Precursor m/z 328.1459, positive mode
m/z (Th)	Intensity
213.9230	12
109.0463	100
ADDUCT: [M+H]+
NEUTRAL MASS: 327.1383
FORMULA: C18H18FN3O2
SMILES: c1(C)ccc(C(=O)Nc2ccccc2CN2CCNC2=O)cc1F
INSTRUMENT: Bruker timsTOF Pro 2
COLLISION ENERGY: stepped 20/40 eV
CCS: 256.5
